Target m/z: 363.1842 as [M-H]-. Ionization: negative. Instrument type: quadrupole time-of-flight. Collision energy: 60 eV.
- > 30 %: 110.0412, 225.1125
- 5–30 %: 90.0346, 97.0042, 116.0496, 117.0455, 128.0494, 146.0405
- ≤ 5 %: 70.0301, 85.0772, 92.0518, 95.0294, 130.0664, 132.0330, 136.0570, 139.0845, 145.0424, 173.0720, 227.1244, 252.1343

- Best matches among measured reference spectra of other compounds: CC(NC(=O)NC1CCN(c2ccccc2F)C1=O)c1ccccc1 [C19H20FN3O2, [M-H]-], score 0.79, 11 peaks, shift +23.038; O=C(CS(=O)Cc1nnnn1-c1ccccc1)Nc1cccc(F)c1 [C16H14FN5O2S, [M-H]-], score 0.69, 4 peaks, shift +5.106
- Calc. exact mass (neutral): 364.1911
- Best-fit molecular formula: C18H25FN4O3
- SMILES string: O=C(NCCN1CCCOCC1)NC1CCN(c2ccccc2F)C1=O
